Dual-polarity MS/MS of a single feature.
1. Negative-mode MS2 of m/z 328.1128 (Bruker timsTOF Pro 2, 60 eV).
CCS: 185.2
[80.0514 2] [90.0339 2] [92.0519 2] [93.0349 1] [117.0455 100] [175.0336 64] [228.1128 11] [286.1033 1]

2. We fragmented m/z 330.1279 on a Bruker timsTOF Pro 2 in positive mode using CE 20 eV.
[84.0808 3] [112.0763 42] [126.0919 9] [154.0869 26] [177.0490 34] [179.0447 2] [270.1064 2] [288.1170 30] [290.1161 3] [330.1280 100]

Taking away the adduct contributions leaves 329.1201 from 328.1128 as [M-H]-; 329.1206 from 330.1279 as [M+H]+.
1. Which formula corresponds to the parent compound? C17H19N3O2S
2. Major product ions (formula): from the [M+H]+ precursor, 288.1170 C15H18N3OS+; 177.0490 C9H9N2S+; 154.0869 C8H12NO2+; 126.0919 C7H12NO+; 112.0763 C6H10NO+
3. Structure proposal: CC(=O)N1CCC(C(=O)Nc2cccc(-c3nccs3)c2)CC1
